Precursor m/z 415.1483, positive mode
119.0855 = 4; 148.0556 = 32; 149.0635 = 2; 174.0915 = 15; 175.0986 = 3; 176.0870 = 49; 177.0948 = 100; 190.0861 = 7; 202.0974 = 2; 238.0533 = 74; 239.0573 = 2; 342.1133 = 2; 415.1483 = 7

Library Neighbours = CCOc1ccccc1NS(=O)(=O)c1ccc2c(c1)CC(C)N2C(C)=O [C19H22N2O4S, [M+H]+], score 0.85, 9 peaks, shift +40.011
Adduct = [M+H]+
Formula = C22H23FN2O3S
Groups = amide, aniline nitrogen, sulfonamide, benzene ring, aryl fluoride
Smiles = CC(=O)N1c2ccc(S(=O)(=O)N3CC4(CCC4)c4c(F)cccc43)cc2CC1C
Instrument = Orbitrap ID-X
Collision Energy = NCE 20
